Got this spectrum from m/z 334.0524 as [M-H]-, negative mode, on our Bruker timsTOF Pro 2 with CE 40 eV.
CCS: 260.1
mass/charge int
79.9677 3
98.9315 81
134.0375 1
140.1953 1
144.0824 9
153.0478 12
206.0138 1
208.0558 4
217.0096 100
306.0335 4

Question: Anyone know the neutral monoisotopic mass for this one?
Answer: 335.0594
Question: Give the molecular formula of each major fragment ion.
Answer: 217.0096 C9H10ClO2S-, 153.0478 C9H10Cl-
Question: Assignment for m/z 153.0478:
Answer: C9H10Cl-
Question: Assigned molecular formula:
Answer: C13H18ClNO5S
Question: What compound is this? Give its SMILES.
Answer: COC(=O)C(CO)NS(=O)(=O)c1cc(C(C)C)ccc1Cl
